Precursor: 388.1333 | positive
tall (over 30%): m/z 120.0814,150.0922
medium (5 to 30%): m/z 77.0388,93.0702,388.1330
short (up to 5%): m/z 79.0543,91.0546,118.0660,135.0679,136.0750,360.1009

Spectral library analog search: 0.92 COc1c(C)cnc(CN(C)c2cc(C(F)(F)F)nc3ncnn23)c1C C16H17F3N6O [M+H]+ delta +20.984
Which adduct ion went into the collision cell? [M+H]+
Which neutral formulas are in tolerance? C19H21N3O4S (+1.9 ppm), C12H23F6N3S2 (+5.8 ppm), C19H22ClN5S (-6.3 ppm); 125 CHNOPSFCl formulas within 10 ppm
What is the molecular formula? C19H21N3O4S
Q: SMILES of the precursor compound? CCOC(=O)c1sc2ncn(Cc3ncc(C)c(OC)c3C)c(=O)c2c1C
Which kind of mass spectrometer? Bruker timsTOF Pro 2
Energy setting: 40 eV
CCS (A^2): 196.5
